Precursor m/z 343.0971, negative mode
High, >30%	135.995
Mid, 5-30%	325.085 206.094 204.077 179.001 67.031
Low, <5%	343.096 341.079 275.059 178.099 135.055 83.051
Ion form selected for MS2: [M-H]-. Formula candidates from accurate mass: C10H17ClN10S (-0.9 ppm), C17H17ClN4O2 (+1.1 ppm), C15H22ClN2O3P (-3.7 ppm), C11H22Cl2N4O4 (+7.5 ppm), C14H21ClN4O2S (-8.7 ppm); 90 CHNOPSFCl formulas within 10 ppm. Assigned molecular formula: C17H17ClN4O2. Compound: rac-3-chloro-4-cyano-N-[(1R,2R)-2-hydroxy-4-[(1H-imidazol-1-yl)methyl]cyclopentyl]benzamide. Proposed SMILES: C1C(Cn2ccnc2)CC(NC(=O)c2ccc(C#N)c(Cl)c2)C1O. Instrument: Bruker timsTOF Pro 2. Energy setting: 40 eV. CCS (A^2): 184.6.
